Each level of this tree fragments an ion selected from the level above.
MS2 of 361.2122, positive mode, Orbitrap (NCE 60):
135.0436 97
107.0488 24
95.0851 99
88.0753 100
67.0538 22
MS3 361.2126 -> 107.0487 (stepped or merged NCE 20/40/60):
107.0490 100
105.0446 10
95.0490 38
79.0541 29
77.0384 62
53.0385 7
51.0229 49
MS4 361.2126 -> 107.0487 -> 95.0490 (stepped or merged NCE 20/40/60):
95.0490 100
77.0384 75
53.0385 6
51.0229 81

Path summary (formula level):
C20H29N2O4+ -(C13H22N2O3)-> C7H7O+ -(C)-> C6H7O+
- Ion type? [M+H]+
- Proposed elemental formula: C20H28N2O4
- Write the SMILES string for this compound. O=C(NCC1(N2CCOCC2)CCCCC1)C1COc2ccccc2O1
